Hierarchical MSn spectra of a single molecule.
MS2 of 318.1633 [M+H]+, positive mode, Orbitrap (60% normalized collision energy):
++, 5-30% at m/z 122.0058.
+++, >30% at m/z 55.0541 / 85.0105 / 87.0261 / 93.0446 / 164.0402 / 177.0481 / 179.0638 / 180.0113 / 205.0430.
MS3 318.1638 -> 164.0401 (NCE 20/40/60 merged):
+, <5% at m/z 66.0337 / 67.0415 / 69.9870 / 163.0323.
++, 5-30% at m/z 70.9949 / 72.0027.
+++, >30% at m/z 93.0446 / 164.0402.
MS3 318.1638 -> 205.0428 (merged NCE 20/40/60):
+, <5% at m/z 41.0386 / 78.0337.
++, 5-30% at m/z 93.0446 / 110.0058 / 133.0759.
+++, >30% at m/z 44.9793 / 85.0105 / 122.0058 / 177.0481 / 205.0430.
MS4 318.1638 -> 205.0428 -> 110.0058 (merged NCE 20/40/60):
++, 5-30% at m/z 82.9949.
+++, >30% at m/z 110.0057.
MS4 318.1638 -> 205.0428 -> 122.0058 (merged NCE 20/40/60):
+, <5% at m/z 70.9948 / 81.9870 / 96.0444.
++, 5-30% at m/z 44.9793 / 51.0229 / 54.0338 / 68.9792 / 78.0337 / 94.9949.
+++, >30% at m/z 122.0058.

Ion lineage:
C17H24N3OS+ -(C9H16NO)-> C8H8N2S+
C17H24N3OS+ -(C7H15N)-> C10H9N2OS+ -(C5H5NO)-> C5H4NS+
C17H24N3OS+ -(C7H15N)-> C10H9N2OS+ -(C4H5NO)-> C6H4NS+
Q: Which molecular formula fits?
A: C17H23N3OS
Q: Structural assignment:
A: CCc1nc(-n2cccc2)sc1C(=O)NC1CCC(C)CC1
Q: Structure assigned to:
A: 4-ETHYL-N-(4-METHYLCYCLOHEXYL)-2-(1H-PYRROL-1-YL)-1,3-THIAZOLE-5-CARBOXAMIDE
